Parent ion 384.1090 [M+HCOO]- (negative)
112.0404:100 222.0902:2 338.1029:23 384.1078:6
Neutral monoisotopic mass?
339.1098
Composition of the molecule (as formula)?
C14H18ClN5O3
Characteristic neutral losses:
CH2O2 (formic acid from the adduct) to 338.1029
Q: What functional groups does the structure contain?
amide, lactam, pyrazole, aryl chloride
Connectivity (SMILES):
CNC(=O)C1CC(=O)N(C2CN(C(=O)c3c(Cl)cnn3C)C2)C1
Q: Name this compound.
1-[1-(4-chloro-1-methyl-1H-pyrazole-5-carbonyl)azetidin-3-yl]-N-methyl-5-oxopyrrolidine-3-carboxamide
Instrument:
Bruker timsTOF Pro 2
Energy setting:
20 eV
CCS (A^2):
185.6
